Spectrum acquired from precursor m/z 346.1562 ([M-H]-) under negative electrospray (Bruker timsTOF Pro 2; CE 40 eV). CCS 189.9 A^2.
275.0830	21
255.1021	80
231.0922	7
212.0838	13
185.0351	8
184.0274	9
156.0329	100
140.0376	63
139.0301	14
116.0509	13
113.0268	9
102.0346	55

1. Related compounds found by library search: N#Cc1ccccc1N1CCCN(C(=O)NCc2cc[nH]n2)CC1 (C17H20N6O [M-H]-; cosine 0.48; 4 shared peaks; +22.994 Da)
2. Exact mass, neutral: 347.1634
3. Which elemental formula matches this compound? C21H21N3O2
4. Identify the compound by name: 3-cyano-N-[1-oxo-3-phenyl-1-(pyrrolidin-1-yl)propan-2-yl]benzamide
5. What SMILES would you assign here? N#Cc1cccc(C(=O)NC(Cc2ccccc2)C(=O)N2CCCC2)c1
